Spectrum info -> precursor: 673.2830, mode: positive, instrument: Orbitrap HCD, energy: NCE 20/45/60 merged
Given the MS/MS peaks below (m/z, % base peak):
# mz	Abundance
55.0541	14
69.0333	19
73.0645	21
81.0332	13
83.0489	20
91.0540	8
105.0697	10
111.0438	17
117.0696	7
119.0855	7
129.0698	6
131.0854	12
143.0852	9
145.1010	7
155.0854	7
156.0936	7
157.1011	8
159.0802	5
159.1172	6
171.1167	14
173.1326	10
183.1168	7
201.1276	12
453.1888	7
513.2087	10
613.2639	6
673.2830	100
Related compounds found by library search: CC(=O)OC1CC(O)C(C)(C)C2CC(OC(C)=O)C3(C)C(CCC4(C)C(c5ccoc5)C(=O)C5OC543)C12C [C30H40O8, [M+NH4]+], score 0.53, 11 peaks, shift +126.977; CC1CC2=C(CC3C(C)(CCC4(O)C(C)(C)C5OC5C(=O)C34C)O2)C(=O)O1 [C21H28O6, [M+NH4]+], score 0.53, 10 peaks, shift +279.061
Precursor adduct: [M+Na]+
What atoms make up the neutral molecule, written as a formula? C33H46O13
Note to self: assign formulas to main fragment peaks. 111.0438 C6H7O2+, 83.0489 C5H7O+, 73.0645 C4H9O+, 69.0333 C4H5O+, 55.0541 C4H7+
From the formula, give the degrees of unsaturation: 11
What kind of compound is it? Pentacarboxylic acids and derivatives
NP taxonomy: Terpenoids > Diterpenoids > Colensane and Clerodane diterpenoids
Please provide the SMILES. CCC(C)(OC(C)=O)C(=O)OC1C(OC(C)=O)CC2C(C)(C3CC4C=COC4O3)C(C)CC(OC(C)=O)C2(COC(C)=O)C12CO2
What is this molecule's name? Clerodendrin b acetate
Reported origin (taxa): Volkameria inermis
